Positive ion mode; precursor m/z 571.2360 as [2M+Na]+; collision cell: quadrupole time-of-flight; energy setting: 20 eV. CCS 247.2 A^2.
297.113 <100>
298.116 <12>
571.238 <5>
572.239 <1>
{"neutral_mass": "274.1230", "formula": "C14H15FN4O"}
